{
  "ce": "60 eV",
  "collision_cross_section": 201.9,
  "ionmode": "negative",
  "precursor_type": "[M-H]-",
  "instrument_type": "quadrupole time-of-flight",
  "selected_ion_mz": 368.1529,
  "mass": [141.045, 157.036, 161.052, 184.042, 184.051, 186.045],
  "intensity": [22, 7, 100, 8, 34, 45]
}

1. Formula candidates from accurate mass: C19H20FN5O2 (+0.2 ppm), C14H20F5N5O (+3.7 ppm), C18H25ClFN3O2 (-4.8 ppm); 60 CHNOPSFCl formulas within 10 ppm
2. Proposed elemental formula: C19H20FN5O2
3. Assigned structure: O=C(NC1CC(Cn2cccn2)CC1O)c1c[nH]nc1-c1ccccc1F
4. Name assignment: rac-3-(2-fluorophenyl)-N-[(1R,2R)-2-hydroxy-4-[(1H-pyrazol-1-yl)methyl]cyclopentyl]-1H-pyrazole-4-carboxamide
